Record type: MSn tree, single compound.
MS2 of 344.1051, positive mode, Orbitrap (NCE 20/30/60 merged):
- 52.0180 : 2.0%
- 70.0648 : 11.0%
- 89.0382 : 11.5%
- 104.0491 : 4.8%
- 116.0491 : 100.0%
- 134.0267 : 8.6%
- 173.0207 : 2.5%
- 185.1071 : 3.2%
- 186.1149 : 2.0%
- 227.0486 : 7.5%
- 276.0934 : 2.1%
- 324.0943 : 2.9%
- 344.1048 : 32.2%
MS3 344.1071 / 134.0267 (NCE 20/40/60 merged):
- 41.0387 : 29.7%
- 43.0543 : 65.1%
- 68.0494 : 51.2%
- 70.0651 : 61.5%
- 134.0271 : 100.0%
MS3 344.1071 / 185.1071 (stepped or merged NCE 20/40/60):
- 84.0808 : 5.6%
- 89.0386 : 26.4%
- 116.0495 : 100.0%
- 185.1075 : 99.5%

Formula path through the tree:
C17H18N3O3S+, minus C13H10N2O gives C4H8NO2S+
1. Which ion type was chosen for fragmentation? [M+H]+
2. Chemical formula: C17H17N3O3S
3. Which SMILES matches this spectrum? N#Cc1cccc(Cn2cc(S(=O)(=O)N3CCCC3)ccc2=O)c1
4. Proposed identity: 3-{[2-OXO-5-(PYRROLIDINE-1-SULFONYL)-1,2-DIHYDROPYRIDIN-1-YL]METHYL}BENZONITRILE
